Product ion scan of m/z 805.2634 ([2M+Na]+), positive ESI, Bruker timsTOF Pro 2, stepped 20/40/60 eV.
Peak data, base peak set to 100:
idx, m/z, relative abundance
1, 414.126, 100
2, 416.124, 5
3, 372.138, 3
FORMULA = C18H24ClF2NO4
